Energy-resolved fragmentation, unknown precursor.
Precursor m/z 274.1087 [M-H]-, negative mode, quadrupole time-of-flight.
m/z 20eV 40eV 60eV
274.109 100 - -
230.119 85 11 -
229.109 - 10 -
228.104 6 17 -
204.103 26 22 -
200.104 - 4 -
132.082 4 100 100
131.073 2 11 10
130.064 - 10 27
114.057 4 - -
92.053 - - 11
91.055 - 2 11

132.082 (C9H10N-) becomes the base peak at high energy, while 274.109 (C15H16NO4-) holds that role at low energy.
{"fragments": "230.119 C14H16NO2-, 204.103 C12H14NO2-, 132.082 C9H10N-, 91.055 C7H7-", "formula": "C15H17NO4", "smiles": "O=C(Nc1ccc(C2CC2C(=O)O)cc1)C1CCOC1"}
